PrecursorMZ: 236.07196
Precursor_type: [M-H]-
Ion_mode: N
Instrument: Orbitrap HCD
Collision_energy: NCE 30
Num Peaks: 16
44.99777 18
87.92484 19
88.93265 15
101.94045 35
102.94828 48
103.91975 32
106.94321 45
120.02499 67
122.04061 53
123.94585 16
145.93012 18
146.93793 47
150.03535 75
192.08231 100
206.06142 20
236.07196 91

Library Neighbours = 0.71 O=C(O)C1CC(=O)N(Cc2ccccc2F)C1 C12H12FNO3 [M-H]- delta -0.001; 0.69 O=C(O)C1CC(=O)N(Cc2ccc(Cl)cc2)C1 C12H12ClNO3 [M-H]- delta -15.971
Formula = C12H12FNO3
Precursor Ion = C12H11FNO3-
Fragments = 206.06142 C11H9FNO2-, 192.08231 C11H11FNO-, 122.04061 C7H5FN-, 120.02499 C7H3FN-, 44.99777 CHO2-
Neutral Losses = CH2O (formaldehyde) to 206.06142, CO2 (carbon dioxide) to 192.08231
Smiles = O=C(O)C1CC(=O)N(Cc2cccc(F)c2)C1
